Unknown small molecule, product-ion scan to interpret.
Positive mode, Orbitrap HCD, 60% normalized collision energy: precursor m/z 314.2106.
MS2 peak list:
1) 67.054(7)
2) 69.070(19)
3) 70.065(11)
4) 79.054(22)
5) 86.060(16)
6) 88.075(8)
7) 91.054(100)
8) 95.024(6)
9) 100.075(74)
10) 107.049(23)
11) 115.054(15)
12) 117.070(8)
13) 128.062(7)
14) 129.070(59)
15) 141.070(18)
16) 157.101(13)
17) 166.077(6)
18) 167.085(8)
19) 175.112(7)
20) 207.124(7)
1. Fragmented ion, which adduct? [M+H]+
2. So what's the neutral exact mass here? 313.2042
3. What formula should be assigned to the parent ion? C20H28NO2+
4. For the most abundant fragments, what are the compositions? 129.070 C10H9+, 107.049 C7H7O+, 100.075 C5H10NO+, 91.054 C7H7+, 79.054 C6H7+
5. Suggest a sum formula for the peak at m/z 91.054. C7H7+
6. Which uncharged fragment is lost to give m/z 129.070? C10H19NO2
7. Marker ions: 100.075 = methylene-morpholinium
8. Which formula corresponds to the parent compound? C20H27NO2
9. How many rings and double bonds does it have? 8
10. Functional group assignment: alcohol, tertiary amine, benzene ring, morpholine, alkyne
11. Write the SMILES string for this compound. OC(CC#CCN1CCOCC1)(c1ccccc1)C1CCCC1
